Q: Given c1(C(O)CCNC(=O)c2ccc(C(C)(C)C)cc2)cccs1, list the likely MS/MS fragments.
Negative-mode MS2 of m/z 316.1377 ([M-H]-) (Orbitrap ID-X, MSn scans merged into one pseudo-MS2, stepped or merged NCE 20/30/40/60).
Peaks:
- 41.9983, 100
- 82.9955, 15
- 176.1079, 89
- 232.1348, 3
- 316.1390, 3
